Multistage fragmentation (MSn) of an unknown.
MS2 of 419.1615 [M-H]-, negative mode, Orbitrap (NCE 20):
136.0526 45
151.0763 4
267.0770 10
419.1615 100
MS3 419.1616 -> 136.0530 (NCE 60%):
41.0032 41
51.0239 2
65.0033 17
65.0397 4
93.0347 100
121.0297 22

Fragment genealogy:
C24H23N2O5- -(C16H15N2O3)-> C8H8O2-
formula: C24H24N2O5
smiles: COc1ccc(CC(=O)Nc2ccc3c(c2)CN(C(=O)c2ccco2)CC3)cc1OC
